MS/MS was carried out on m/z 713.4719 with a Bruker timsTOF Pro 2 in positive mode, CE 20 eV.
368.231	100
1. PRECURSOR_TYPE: [2M+Na]+
2. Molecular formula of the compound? C20H31N3O2
3. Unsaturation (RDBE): 7
